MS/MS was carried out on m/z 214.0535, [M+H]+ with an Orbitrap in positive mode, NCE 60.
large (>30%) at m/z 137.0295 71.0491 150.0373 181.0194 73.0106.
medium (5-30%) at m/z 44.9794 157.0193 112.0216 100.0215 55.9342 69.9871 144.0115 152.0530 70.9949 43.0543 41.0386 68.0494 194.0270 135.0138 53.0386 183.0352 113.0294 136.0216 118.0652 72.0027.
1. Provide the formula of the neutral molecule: C9H11NO3S
2. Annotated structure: Cc1nc(C2CCCO2)sc1C(=O)O
3. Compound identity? 4-methyl-2-(oxolan-2-yl)-1,3-thiazole-5-carboxylic acid
